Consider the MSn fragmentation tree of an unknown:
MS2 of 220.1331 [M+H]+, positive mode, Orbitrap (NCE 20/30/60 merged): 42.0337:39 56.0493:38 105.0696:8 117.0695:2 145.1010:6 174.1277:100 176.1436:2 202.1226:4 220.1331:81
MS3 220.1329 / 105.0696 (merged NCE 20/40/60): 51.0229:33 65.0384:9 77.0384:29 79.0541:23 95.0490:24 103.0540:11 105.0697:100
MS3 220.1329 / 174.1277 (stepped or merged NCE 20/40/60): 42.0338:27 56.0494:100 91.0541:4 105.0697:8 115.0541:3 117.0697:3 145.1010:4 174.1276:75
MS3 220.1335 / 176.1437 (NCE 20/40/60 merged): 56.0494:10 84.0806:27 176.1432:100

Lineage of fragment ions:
C13H18NO2+, minus C5H9NO2 gives C8H9+
C13H18NO2+, minus CH2O2 gives C12H16N+
C13H18NO2+, minus CO2 gives C12H18N+
FORMULA	C13H17NO2
SMILES	Cc1cccc(C2(C(=O)O)CCNCC2)c1
